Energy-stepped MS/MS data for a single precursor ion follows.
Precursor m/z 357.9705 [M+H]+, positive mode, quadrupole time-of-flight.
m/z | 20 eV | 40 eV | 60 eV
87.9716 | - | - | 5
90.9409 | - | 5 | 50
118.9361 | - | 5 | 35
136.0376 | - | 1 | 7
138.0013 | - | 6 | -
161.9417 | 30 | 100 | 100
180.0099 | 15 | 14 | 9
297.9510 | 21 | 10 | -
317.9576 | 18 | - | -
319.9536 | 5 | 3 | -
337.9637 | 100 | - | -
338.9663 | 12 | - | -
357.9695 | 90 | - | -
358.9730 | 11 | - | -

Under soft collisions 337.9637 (C10H7ClF2N3O2S2+) leads; under hard collisions 161.9417 (C4HClNO2S+) leads.
FORMULA	C10H7ClF3N3O2S2
SMILES	Cc1csc(C(NC(=O)c2snc(O)c2Cl)C(F)(F)F)n1
